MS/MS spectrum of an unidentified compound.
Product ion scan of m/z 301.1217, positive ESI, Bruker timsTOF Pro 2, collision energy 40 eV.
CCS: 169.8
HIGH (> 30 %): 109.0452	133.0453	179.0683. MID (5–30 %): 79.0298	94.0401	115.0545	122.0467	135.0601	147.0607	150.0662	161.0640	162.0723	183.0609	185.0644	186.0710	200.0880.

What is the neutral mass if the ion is [M+H]+? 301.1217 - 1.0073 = 300.1144 Da.
Mass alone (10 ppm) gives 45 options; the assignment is C14H13FN6O, error +3.1 ppm, RDBE 11.
Main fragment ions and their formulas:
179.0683 C6H7N6O+, loss of C8H7F
162.0723 C10H9FN+, loss of C4H5N5O
161.0640 C10H8FN+, loss of C4H6N5O
147.0607 C10H8F+, loss of C4H6N6O
135.0601 C9H8F+, loss of C5H6N6O
133.0453 C9H6F+, loss of C5H8N6O
115.0545 C9H7+, loss of C5H7FN6O
109.0452 C7H6F+, loss of C7H8N6O; fluorobenzyl
Proposed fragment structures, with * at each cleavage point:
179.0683 *C(O)CN(*)c1ccc2nnnn2n1
162.0723 *C1CC(c2ccc(F)cc2)N(*)C1
161.0640 *C1CC(c2ccc(F)cc2)N(*)C1
109.0452 *C(*)c1ccc(F)cc1
All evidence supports C14H13FN6O with the connectivity OC1CC(c2ccc(F)cc2)N(c2ccc3nnnn3n2)C1.
